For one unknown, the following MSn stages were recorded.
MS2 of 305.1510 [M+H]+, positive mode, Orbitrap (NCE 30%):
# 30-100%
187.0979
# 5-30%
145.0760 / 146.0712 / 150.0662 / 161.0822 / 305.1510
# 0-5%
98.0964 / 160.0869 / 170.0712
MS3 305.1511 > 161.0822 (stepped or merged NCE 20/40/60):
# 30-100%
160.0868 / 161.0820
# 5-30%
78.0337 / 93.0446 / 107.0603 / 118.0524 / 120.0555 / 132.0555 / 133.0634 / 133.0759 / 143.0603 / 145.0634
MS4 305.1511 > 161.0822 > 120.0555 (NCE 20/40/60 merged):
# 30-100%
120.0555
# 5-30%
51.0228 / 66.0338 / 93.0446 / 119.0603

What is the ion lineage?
C17H17N6+ -(C9H8N2)-> C8H9N4+ -(C2H3N)-> C6H6N3+
1. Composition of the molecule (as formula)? C17H16N6
2. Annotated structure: Cc1cc2c(N3CC(n4cnc5ccccc54)C3)nccn2n1
